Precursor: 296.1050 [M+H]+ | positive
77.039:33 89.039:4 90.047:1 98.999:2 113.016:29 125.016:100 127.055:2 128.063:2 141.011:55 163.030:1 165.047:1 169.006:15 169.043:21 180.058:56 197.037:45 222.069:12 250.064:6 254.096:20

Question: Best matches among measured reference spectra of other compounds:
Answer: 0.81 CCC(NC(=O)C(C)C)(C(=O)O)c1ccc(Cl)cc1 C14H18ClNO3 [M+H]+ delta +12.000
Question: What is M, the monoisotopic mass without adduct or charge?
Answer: 295.0975
Question: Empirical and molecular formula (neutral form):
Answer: C15H18ClNO3
Question: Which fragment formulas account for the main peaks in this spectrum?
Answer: 197.037 C10H10ClO2+; 180.058 C10H11ClN+; 141.011 C7H6ClO+; 125.016 C7H6Cl+; 77.039 C6H5+
Question: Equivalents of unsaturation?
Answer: 7
Question: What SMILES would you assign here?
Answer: CCOC(=O)C(c1ccc(Cl)cc1)N(C(C)=O)C1CC1
Question: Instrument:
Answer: Bruker timsTOF Pro 2
Question: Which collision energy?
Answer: 20/40/60 eV combined
Question: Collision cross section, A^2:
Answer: 241.8
